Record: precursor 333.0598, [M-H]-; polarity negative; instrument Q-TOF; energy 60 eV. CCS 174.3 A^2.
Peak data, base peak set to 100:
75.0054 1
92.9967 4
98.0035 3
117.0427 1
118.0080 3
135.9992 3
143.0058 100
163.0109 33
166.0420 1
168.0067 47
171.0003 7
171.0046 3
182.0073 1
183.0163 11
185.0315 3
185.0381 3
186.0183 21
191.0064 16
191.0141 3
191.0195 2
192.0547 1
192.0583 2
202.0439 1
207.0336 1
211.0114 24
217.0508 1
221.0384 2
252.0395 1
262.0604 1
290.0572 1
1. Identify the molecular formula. C15H9F3N4O2
2. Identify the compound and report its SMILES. c1cc(C(=O)Nc2ccc(C#N)c(C(F)(F)F)c2)ncc1C(N)=O
